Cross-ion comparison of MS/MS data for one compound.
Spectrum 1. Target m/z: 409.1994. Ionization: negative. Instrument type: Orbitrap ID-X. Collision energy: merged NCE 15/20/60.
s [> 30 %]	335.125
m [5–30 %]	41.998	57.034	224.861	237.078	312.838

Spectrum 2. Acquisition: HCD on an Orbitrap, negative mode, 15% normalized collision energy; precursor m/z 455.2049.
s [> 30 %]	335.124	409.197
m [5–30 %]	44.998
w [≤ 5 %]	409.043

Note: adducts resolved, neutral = 410.2067 from 409.1994 as [M-H]-, 410.2067 from 455.2049 as [M+HCOO]-.
Formula:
C21H26N6O3
Annotated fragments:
from the [M+HCOO]- precursor, 409.197 C21H25N6O3-, 44.998 CHO2-
Predicted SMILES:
c1(NCCN(C)C(=O)OC(C)(C)C)ccc2ncc(-c3ccc(C(N)=O)cc3)n2n1
